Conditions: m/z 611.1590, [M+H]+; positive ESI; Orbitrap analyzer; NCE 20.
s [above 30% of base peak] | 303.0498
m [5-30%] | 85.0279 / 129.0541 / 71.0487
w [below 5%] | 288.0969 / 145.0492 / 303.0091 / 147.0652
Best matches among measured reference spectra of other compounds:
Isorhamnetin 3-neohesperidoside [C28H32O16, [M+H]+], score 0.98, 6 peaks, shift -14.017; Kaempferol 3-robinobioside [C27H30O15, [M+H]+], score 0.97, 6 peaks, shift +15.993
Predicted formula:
C27H30O16
Annotated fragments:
303.0498 C15H11O7+, 129.0541 C6H9O3+, 85.0279 C4H5O2+
Assign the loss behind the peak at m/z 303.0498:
C12H20O9
Natural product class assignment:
Shikimates and Phenylpropanoids; Flavonoids; Flavonols
What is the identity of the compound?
RUTIN
Deduced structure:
CC1OC(OCC2OC(Oc3c(-c4ccc(O)c(O)c4)oc4cc(O)cc(O)c4c3=O)C(O)C(O)C2O)C(O)C(O)C1O
